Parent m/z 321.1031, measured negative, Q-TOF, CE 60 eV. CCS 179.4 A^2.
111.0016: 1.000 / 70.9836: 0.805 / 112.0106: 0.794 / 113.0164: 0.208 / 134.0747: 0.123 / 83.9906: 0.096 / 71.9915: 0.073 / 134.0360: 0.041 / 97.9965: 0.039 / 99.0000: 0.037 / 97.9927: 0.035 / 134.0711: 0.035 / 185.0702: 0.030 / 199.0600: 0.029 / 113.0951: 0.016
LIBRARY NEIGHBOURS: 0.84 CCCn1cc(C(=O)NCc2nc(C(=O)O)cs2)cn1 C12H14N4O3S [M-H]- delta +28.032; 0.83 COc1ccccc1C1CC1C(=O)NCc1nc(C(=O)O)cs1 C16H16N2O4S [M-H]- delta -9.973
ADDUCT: [M-H]-
CANDIDATE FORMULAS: C14H18N4O3S (+1.3 ppm), C11H16F2N4O5 (+4.7 ppm), C12H20F5O2P (-5.4 ppm); 61 CHNOPSFCl formulas within 10 ppm
FORMULA: C14H18N4O3S
SMILES: n1(CC)cc(C(=O)NCc2nc(C(=O)O)cs2)c(C(C)C)n1
